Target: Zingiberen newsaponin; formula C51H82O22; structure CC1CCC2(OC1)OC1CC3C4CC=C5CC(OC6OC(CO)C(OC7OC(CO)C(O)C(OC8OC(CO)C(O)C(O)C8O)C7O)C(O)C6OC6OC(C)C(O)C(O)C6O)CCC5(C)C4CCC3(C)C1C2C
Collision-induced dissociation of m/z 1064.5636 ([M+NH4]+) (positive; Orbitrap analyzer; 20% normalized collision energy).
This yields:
productMz <- c(129.0544, 309.1185, 147.0651, 415.3212, 85.0282, 273.0968)
y <- c(1.00, 0.62, 0.51, 0.50, 0.35, 0.22)
